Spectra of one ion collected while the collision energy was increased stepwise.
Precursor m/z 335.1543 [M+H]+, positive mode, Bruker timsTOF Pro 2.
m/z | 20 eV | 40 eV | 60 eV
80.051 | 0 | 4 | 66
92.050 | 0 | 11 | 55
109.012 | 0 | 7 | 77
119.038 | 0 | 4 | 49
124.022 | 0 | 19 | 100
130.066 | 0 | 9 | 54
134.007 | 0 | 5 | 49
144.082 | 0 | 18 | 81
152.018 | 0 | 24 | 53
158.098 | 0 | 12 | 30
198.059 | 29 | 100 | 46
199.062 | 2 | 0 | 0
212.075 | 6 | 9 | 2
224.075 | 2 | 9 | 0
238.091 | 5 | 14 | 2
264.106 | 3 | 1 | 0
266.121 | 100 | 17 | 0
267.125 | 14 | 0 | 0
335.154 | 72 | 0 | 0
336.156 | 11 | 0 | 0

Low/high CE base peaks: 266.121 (C14H20NO2S+) / 124.022 (C6H6NS+).
1. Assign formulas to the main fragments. 266.121 C14H20NO2S+, 238.091 C12H16NO2S+, 198.059 C9H12NO2S+, 158.098 C11H12N+, 152.018 C7H6NOS+, 144.082 C10H10N+, 134.007 C7H4NS+, 130.066 C9H8N+
2. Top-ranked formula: C16H22N4O2S
3. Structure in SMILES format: CCS(=O)(=O)c1ccccc1N1CCC(Cn2ccnn2)CC1
